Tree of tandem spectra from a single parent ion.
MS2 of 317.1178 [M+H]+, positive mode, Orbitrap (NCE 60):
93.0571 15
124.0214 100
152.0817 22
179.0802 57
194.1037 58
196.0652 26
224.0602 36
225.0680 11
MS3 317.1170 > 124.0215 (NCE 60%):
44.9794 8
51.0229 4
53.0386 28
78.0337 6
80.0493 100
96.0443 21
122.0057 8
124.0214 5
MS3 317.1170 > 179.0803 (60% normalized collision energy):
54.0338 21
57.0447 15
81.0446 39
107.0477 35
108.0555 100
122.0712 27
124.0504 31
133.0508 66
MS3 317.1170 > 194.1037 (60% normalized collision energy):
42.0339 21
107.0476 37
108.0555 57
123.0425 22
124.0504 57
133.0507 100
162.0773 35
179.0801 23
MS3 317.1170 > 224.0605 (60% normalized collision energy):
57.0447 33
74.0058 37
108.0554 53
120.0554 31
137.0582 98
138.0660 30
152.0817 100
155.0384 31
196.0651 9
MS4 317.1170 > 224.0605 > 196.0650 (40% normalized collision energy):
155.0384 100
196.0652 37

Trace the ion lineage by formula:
C14H17N6OS+ -(C8H11N5O)-> C6H6NS+
C14H17N6OS+ -(C7H8NS)-> C7H9N5O+
C14H17N6OS+ -(C6H5NS)-> C8H12N5O+
C14H17N6OS+ -(C6H7N)-> C8H10N5OS+ -(CO)-> C7H10N5S+
formula: C14H16N6OS
smiles: COc1nn(C)cc1-c1nnc(SCc2ccccn2)n1C
